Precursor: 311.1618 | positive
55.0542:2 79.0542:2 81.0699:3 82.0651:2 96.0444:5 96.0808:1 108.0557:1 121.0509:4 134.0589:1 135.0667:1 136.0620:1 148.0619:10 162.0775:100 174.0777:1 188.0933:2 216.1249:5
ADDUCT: [M+H]+
CANDIDATE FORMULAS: C14H27ClO5 (-0.6 ppm), C16H18N6O (+1.0 ppm), C15H28ClFOS (+3.8 ppm); 17 CHNOPSFCl formulas within 5 ppm
FORMULA: C16H18N6O
SMILES: c1cc(OCC2CCCN(c3ccc4nncn4n3)C2)ccn1
INSTRUMENT: Orbitrap ID-X
COLLISION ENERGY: NCE 60
